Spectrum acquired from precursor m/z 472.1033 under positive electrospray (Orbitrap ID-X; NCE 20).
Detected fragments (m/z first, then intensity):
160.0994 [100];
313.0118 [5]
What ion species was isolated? [M+H]+. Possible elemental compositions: C17H19F2N7O3S2 (+0.3 ppm), C21H22N5O2PS2 (+1.6 ppm), C21H27Cl2N3OS2 (-2.6 ppm), C15H24F2N5O4PS2 (-3.2 ppm); 184 CHNOPSFCl formulas within 5 ppm. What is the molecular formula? C17H19F2N7O3S2. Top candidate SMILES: Cc1nc(NC(=O)NCCc2nnn(CCF)n2)sc1-c1ccc(S(C)(=O)=O)c(F)c1. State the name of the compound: NVP-QAV-572.
